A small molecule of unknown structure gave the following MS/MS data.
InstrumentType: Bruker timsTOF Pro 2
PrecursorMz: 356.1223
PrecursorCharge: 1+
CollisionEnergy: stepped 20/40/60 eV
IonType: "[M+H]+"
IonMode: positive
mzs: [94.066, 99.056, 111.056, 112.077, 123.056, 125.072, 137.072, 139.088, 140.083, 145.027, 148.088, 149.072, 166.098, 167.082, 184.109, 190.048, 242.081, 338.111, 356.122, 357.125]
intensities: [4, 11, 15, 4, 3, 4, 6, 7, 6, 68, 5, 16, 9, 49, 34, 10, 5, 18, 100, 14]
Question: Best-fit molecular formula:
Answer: C16H16F3N3O3
Question: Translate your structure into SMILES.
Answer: Fc1cc(F)c(F)cc1CC(=O)NC1COCC1Oc1cnn(C)c1
